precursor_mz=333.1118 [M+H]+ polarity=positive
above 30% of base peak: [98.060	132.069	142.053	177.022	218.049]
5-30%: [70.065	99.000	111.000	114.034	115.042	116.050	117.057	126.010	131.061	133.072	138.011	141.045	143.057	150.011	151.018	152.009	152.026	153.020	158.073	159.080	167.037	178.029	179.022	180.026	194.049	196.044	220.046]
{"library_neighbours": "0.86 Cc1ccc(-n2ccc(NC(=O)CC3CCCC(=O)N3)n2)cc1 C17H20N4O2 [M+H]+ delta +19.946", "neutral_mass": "332.1040", "candidate_formulas": "C16H17ClN4O2 (+1.6 ppm), C22H12N4 (-5.0 ppm), C11H17ClF4N4O (+5.5 ppm); 81 CHNOPSFCl formulas within 10 ppm", "formula": "C16H17ClN4O2", "fragments": "218.049 C11H9ClN3+, 142.053 C9H6N2+, 98.060 C5H8NO+", "rdbe": "10", "smiles": "O=C(CC1CCCC(=O)N1)Nc1ccn(-c2ccc(Cl)cc2)n1", "instrument": "Bruker timsTOF Pro 2", "collision_energy": "60 eV", "ccs": "182.8"}
